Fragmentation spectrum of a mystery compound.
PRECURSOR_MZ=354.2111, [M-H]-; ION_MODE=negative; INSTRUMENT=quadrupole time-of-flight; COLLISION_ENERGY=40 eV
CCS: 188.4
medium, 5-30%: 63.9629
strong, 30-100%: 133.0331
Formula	C19H33NO3S
Smiles	C1CCCC(C2(CNC(=O)C3CCCCS3(=O)=O)CCCCC2)C1
